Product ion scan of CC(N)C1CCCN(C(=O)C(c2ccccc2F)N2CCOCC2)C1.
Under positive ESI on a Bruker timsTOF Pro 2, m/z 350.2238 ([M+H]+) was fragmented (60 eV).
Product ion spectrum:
194.098 100
123.061 53
109.045 51
103.055 50
150.072 17
135.049 10
77.039 6
122.040 3
152.087 2
